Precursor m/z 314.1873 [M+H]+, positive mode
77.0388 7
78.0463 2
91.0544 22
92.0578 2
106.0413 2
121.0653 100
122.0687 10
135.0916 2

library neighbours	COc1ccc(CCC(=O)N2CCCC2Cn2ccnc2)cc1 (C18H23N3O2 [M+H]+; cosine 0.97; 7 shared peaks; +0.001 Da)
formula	C18H23N3O2
fragments	121.0653 C8H9O+; 91.0544 C7H7+; 77.0388 C6H5+
diagnostic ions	91.0544 = benzyl/tropylium, 77.0388 = phenyl
smiles	COc1cccc(Cn2nc(C)c(C3CCCC(=O)N3)c2C)c1
instrument	Bruker timsTOF Pro 2
collision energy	40 eV
ccs	181.7
